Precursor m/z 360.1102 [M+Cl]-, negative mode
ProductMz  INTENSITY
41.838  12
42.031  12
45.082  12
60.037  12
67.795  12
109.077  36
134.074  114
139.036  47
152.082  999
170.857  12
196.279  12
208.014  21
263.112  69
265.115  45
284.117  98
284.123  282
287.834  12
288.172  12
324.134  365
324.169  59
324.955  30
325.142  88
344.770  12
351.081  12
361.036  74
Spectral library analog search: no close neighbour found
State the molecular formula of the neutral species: C16H18F3N3O
Give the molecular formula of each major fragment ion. 325.142 C16H18F3N3O-, 324.134 C16H17F3N3O-, 284.123 C16H15FN3O-, 152.082 C7H10N3O-, 139.036 C8H5F2-
Parent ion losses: Cl (a chlorine radical) to 325.142; ClH (hydrogen chloride) to 324.134
From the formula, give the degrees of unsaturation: 8
Structure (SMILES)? CCCc1cc(C(=O)NCC(c2ccccc2)C(F)(F)F)[nH]n1
Instrument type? Bruker timsTOF Pro 2
Which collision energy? 20/40/60 eV combined
Collision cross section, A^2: 254.3
